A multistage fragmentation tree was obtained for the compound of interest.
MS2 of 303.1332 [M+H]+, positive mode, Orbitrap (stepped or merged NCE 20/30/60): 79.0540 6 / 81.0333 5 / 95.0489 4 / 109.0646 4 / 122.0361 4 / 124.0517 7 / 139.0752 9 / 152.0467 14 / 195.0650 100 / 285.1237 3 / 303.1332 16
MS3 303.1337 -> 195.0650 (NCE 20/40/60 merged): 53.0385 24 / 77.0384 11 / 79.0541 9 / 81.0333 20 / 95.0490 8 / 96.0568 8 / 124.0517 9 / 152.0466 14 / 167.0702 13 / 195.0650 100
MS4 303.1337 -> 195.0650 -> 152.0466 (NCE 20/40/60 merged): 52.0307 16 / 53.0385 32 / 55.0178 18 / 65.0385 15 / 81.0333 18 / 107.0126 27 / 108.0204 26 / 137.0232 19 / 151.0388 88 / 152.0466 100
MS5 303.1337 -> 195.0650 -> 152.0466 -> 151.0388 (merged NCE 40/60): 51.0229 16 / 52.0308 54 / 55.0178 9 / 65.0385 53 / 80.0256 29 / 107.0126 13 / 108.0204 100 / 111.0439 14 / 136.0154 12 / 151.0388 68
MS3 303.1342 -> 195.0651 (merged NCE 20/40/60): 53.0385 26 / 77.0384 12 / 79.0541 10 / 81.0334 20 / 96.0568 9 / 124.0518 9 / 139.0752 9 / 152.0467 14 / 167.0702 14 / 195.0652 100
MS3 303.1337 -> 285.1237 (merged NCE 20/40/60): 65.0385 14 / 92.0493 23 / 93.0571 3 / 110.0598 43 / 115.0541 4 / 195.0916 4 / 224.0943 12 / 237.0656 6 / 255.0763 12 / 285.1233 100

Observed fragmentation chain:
C16H19N2O4+ -(C6H8N2)-> C10H11O4+ -(C2H3O)-> C8H8O3+ -(H)-> C8H7O3+
C16H19N2O4+ -(H2O)-> C16H17N2O3+
From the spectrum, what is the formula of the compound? C16H18N2O4. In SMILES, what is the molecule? COc1cc(C(=O)NCc2ccccn2)cc(OC)c1OC. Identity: 3,4,5-trimethoxy-N-(pyridin-2-ylmethyl)benzamide.
